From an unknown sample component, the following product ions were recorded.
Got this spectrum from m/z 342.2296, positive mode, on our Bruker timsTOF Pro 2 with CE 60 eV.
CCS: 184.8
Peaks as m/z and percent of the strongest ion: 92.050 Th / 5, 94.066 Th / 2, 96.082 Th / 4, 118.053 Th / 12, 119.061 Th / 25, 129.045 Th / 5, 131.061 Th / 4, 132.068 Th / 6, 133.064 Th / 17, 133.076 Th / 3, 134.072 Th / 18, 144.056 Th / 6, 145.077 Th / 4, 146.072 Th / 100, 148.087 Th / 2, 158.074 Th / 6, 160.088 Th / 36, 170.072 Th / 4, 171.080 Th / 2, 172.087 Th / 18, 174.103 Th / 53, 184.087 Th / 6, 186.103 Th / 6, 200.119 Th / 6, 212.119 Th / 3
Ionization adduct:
[M+H]+
Molecule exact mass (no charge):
341.2216
Which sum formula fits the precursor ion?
C19H28N5O+
List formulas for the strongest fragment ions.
174.103 C10H12N3+, 172.087 C10H10N3+, 160.088 C9H10N3+, 146.072 C8H8N3+, 119.061 C7H7N2+
Annotation, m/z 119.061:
C7H7N2+
The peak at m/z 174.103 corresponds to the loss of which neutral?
C9H16N2O
Write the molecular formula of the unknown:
C19H27N5O
RDBE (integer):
9
What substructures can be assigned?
amide, tertiary amine, aniline nitrogen, benzene ring, imidazole
Give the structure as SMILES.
CC(NC(=O)CN1CCCN(c2nc3ccccc3[nH]2)CC1)C1CC1
Common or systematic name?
2-[4-(1H-1,3-benzodiazol-2-yl)-1,4-diazepan-1-yl]-N-(1-cyclopropylethyl)acetamide
